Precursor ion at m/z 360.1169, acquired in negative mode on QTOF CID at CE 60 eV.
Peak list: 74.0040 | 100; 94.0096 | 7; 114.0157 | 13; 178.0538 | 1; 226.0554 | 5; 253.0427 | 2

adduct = [M-H]-
formula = C18H17F2N3O3
smiles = Cc1ccc(NC(=O)c2ncc(F)cc2F)cc1C(=O)N1CCOCC1
